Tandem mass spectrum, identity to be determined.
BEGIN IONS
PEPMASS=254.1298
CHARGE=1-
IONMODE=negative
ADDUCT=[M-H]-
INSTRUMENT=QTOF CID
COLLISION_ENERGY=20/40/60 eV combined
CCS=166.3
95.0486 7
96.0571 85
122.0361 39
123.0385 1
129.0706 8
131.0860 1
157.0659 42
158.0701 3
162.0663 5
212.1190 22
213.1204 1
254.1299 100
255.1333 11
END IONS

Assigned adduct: [M-H]-. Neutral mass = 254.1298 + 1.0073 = 255.1371 Da.
Filtering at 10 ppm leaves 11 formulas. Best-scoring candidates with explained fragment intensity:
C15H17N3O -0.3 ppm, 93%
C10H17F4N3 +4.8 ppm, 89%
C12H18FN3O2 -4.8 ppm, 74%
C8H14FN9 +5.7 ppm, 76%
C13H22NO2P -6.8 ppm, 69%
Most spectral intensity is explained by C15H17N3O; it sits at -0.3 ppm with RDBE 9.
Fragment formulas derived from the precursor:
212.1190 C13H14N3-, loss of C2H2O
162.0663 C8H8N3O-, loss of C7H8
157.0659 C11H9O-, loss of C4H7N3
129.0706 C10H9-, loss of C5H7N3O
122.0361 C5H4N3O-, loss of C10H12
96.0571 C4H6N3-, loss of C11H10O
Substructures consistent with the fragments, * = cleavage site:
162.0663 *c1cc(NC(=O)CC2CC2*)[nH]n1
157.0659 *C(=O)CC1CC1c1ccccc1
129.0706 *CC1CC1c1ccccc1
122.0361 *C(=O)Nc1cc(C)n[nH]1
Pretty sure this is Cc1cc(NC(=O)CC2CC2c2ccccc2)[nH]n1 - formula checks out as C15H17N3O.
